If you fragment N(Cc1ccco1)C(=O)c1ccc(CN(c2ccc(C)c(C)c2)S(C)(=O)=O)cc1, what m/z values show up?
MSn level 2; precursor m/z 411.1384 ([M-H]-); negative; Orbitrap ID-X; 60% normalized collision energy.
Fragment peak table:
- strong (> 30 %): 198.0584, 78.9852
- medium (5–30 %): 63.9618, 183.0350, 119.0734
